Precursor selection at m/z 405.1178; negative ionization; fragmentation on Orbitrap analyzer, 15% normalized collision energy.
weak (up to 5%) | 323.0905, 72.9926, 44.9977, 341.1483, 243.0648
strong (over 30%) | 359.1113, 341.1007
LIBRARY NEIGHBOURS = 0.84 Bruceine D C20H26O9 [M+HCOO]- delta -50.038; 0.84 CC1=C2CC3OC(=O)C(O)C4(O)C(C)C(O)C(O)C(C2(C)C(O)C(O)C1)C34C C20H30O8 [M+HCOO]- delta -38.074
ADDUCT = [M+HCOO]-
NEUTRAL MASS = 360.1209
FORMULA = C19H20O7
FRAGMENTS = 359.1113 C19H19O7-; 341.1007 C19H17O6-; 323.0905 C19H15O5-
CLASS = Tetralins
SMILES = CC1CC(=O)C2C(O)(C1)CC(O)C13OC21C(=O)c1cccc(O)c1C3O
